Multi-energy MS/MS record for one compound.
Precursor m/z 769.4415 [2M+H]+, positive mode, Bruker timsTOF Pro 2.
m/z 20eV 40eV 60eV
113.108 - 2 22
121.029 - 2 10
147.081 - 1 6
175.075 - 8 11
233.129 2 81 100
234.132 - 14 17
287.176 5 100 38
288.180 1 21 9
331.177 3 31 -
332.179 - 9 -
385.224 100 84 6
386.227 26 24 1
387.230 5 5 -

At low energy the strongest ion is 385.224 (C21H29N4O3+), but at high energy 233.129 (C13H17N2O2+) outgrows it.
Best-fit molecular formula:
C21H28N4O3
Putative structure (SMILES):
CCc1noc(C(C)N2CCN(C(=O)c3ccccc3OCC3CC3)CC2)n1
